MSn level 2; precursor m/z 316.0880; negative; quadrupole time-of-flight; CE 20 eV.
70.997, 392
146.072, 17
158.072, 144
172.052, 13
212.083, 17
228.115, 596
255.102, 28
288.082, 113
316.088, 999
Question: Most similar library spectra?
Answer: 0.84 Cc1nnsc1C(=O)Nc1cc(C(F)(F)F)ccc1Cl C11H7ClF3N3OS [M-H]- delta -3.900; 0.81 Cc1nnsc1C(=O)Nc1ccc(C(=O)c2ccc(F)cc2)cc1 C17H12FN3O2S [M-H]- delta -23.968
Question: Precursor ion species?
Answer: [M-H]-
Question: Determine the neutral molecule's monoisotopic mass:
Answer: 317.0946
Question: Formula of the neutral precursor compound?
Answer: C14H15N5O2S
Question: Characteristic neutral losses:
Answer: N2 (nitrogen) to 288.082
Question: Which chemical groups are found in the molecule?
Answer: amide, lactam, pyridine
Question: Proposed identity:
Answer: 3,3-dimethyl-5-(4-methyl-1,2,3-thiadiazole-5-carbonyl)-1H,2H,3H,4H,5H-pyrido[3,4-b][1,4]diazepin-2-one
Question: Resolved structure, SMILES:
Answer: Cc1nnsc1C(=O)N1CC(C)(C)C(=O)Nc2ccncc21
